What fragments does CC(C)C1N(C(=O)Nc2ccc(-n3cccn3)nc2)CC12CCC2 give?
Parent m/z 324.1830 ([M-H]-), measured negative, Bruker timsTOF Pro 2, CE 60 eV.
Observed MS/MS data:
106.028 / 11 (C6H4NO-), 107.048 / 25 (C7H7O-), 132.058 / 12 (C7H6N3-), 144.020 / 43, 158.036 / 100, 158.059 / 87, 159.068 / 80 (C8H7N4-), 185.046 / 24 (C9H5N4O-)
